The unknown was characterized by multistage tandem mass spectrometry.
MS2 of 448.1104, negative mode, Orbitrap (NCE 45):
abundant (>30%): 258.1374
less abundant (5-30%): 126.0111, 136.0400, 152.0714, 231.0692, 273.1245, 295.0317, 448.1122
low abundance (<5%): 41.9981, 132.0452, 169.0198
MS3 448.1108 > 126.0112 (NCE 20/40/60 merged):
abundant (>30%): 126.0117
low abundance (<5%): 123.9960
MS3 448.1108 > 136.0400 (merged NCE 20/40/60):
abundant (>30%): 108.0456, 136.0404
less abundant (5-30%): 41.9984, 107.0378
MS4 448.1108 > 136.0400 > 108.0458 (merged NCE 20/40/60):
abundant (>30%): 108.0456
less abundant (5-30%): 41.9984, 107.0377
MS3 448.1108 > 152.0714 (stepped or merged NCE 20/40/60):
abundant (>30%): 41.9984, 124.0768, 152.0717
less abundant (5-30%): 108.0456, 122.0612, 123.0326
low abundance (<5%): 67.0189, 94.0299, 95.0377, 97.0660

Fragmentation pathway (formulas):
C21H23ClN3O4S- -(C15H18N2O4S)-> C6H5ClN-
C21H23ClN3O4S- -(C14H17ClN2O2S)-> C7H6NO2- -(CO)-> C6H6NO-
C21H23ClN3O4S- -(C13H13ClN2O2S)-> C8H10NO2-
What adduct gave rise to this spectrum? [M-H]-
MolecularFormula: C21H24ClN3O4S
Which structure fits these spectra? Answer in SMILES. CCC1CC(C(=O)Nc2ccc(C)c(S(=O)(=O)Nc3ccc(Cl)cc3)c2)CC(=O)N1
